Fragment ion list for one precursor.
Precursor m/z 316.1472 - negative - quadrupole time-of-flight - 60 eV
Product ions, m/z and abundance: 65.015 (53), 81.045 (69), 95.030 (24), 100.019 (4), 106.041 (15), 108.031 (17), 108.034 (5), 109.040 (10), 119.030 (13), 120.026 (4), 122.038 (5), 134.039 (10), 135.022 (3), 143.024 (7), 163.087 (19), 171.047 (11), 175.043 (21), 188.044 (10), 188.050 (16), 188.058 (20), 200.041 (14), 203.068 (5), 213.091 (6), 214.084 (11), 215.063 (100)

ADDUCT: [M-H]-
FORMULA: C17H20FN3O2
SMILES: Cc1cc(C(=O)N(Cc2ccc(F)cc2)C2CCOCC2)[nH]n1
